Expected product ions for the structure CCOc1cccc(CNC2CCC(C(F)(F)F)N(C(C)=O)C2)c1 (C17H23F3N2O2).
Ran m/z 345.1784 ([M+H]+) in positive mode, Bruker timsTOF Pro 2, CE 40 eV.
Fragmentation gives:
77.040 6
79.055 11
91.055 16
105.071 3
107.050 38
107.086 3
135.081 100
152.069 18 C6H9F3N+
CCS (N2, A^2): 183.5
